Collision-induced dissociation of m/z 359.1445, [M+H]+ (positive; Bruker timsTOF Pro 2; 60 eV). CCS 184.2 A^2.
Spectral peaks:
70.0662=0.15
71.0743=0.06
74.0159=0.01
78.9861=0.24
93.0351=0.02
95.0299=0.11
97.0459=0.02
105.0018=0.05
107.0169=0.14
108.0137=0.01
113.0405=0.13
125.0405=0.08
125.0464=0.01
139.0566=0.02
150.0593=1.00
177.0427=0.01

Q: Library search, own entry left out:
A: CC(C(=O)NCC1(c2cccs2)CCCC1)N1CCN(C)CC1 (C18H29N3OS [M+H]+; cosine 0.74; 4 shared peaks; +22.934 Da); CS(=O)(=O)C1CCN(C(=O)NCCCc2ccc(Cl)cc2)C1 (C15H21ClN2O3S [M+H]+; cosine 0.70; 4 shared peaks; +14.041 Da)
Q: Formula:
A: C16H23FN2O4S
Q: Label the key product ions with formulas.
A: 150.0593 C5H12NO2S+, 125.0405 C7H6FO+, 113.0405 C6H6FO+, 107.0169 C3H7O2S+, 95.0299 C6H4F+, 78.9861 CH3O2S+, 71.0743 C4H9N+, 70.0662 C4H8N+
Q: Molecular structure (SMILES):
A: N1(C(=O)NCC(CC)Oc2cccc(F)c2)CCS(=O)(=O)CC1C
